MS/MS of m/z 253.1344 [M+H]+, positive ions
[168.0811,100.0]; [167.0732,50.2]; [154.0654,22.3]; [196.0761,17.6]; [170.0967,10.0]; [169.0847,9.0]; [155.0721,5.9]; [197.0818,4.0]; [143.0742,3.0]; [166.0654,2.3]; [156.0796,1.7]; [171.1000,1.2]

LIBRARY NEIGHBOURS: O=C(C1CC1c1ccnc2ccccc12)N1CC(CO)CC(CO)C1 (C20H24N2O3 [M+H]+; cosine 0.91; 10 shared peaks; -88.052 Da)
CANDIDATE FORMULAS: C13H17FN2O2 (-1.1 ppm), C16H16N2O (+3.4 ppm), C15H21ClO (-3.8 ppm), C9H13FN8 (+9.5 ppm); 14 CHNOPSFCl formulas within 10 ppm
FORMULA: C16H16N2O
FRAGMENTS: 196.0761 C13H10NO+, 170.0967 C12H12N+, 168.0811 C12H10N+, 167.0732 C12H9N+, 154.0654 C11H8N+
SMILES: O=C(NC1CC1)C1CC1c1ccnc2ccccc12
INSTRUMENT: Bruker timsTOF Pro 2
COLLISION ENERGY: 40 eV
CCS: 163.9
